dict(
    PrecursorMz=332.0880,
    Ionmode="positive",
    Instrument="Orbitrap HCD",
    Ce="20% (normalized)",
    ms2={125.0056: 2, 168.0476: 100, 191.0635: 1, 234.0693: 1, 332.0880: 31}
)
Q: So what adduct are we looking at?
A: [M+H]+
Q: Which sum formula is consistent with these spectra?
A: C16H17N3OS2
Q: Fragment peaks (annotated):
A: 168.0476 C8H10NOS+
Q: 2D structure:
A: Cc1csc(C(=O)NCCn2nc(-c3cccs3)cc2C)c1
